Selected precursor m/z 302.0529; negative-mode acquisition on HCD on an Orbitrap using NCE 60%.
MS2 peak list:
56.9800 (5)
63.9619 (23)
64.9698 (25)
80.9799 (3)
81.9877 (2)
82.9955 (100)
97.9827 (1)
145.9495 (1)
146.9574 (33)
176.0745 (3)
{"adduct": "[M-H]-", "formula": "C12H17NO4S2", "smiles": "CC1CCCN(S(=O)(=O)c2csc(C(=O)O)c2)CC1"}
